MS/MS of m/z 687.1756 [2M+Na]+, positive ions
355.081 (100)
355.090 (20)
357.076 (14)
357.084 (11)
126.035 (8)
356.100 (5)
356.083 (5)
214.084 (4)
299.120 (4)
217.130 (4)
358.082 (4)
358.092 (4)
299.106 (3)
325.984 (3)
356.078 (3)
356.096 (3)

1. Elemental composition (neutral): C17H17ClN2O3
2. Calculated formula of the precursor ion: C34H34Cl2N4NaO6+
3. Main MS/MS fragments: 214.084 C11H13NNaO2+
4. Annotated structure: Cn1cc(C(=O)NC2CCCOc3cc(Cl)ccc32)ccc1=O
5. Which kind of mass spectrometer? Bruker timsTOF Pro 2
6. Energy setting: 20/40/60 eV combined
7. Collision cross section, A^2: 262.6
